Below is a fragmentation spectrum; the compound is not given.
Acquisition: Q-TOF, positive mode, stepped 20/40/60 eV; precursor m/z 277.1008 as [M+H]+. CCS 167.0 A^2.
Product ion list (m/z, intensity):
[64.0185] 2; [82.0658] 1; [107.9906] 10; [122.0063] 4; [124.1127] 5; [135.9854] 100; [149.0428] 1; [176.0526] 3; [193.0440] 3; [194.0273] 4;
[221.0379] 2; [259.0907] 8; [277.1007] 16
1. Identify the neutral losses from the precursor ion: H2O (water) to 259.0907
2. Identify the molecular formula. C14H16N2O2S
3. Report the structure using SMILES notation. c1cc(C(=O)N2CC(C)OC(C3CC3)C2)sc1C#N
